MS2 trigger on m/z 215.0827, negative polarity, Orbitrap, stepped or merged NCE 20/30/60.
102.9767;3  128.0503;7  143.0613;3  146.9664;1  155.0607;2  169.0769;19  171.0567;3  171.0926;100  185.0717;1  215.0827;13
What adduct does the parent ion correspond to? [M-H]-
Exact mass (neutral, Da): 216.0899
Elemental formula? C12H12N2O2
Interpreted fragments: 171.0926 C11H11N2-; 169.0769 C11H9N2-; 128.0503 C9H6N-
What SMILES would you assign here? CN(C)c1cc(C(=O)O)c2ccccc2n1
Proposed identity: 2-(dimethylamino)quinoline-4-carboxylic acid
